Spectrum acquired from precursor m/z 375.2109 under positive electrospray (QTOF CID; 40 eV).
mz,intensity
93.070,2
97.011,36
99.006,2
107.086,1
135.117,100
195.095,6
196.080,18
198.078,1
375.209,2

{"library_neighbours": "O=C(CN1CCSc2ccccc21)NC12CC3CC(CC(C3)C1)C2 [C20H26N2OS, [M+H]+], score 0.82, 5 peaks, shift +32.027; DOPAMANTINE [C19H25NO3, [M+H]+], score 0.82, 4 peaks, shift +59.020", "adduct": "[M+H]+", "candidate_formulas": "C16H25F3N6O (-1.5 ppm), C21H30N2O2S (+2.2 ppm), C12H27N10O2P (-5.3 ppm); 63 CHNOPSFCl formulas within 10 ppm", "formula": "C21H30N2O2S", "smiles": "CN(Cc1ccsc1)C(=O)CCCNC(=O)C12CC3CC(CC(C3)C1)C2"}
